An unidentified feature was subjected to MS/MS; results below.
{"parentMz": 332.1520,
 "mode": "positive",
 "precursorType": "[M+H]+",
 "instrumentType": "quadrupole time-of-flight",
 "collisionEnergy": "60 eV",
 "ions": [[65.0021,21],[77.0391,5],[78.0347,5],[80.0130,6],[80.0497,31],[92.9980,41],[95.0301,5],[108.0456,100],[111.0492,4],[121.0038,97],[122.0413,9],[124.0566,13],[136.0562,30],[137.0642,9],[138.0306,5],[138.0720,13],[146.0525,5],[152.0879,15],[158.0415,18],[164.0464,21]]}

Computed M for [M+H]+: 332.1520 - 1.0073 = 331.1447
Entry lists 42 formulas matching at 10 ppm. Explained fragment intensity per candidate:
C16H18FN5O2 +0.8 ppm, 100%
C13H19F2N5O3 -2.6 ppm, 96%
C11H21N7O3S +6.2 ppm, 96%
Best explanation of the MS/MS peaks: C16H18FN5O2 (+0.8 ppm, RDBE 10).
Diagnostic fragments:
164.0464 C7H6N3O2+, loss of C9H13FN2
136.0562 C8H7FN+, loss of C8H12N4O2
121.0038 C5HN2O2+, loss of C11H18FN3
80.0497 C5H6N+, loss of C11H13FN4O2
65.0021 C4HO+, loss of C12H18FN5O
Product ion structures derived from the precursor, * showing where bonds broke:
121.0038 *C(=O)c1cc(C(*)=O)[nH]n1
Result: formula C16H18FN5O2, SMILES C(N)(=O)c1cc(C(=O)N2CCN(c3cccc(F)c3)CC2C)n[nH]1
